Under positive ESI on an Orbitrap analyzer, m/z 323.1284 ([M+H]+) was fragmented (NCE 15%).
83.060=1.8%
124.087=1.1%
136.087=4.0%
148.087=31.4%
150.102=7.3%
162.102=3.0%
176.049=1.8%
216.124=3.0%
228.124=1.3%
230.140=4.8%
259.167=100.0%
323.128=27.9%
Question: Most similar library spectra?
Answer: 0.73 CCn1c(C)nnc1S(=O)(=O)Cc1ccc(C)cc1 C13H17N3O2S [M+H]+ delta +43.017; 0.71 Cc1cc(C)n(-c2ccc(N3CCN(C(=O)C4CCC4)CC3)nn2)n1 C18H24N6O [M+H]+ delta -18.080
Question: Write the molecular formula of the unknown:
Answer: C13H18N6O2S
Question: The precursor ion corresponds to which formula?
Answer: C13H19N6O2S+
Question: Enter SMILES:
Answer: S(=O)(=O)(c1nccn1C)N(C)C1CN(c2ccc(C)nn2)C1
